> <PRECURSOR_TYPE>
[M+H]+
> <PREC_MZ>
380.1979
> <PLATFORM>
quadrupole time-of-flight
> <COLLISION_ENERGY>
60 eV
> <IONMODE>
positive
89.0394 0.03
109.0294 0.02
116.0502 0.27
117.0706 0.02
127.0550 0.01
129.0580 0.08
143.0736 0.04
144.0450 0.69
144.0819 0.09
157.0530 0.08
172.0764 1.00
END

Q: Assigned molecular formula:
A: C22H25N3O3
Q: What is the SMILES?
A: CCn1cc(C(=O)N2CCC(NC(=O)c3ccoc3C)CC2)c2ccccc21
Q: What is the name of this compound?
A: N-[1-(1-ethyl-1H-indole-3-carbonyl)piperidin-4-yl]-2-methylfuran-3-carboxamide
